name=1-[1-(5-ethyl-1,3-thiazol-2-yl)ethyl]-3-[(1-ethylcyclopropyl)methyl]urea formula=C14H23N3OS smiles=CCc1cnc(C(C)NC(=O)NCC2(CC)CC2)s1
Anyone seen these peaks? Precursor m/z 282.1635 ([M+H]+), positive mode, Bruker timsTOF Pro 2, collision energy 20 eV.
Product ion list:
140.0534  999 C7H10NS+ | 157.0800  214 C7H13N2S+ | 183.0594  214 C8H11N2OS+ | 282.1630  25 C14H24N3OS+
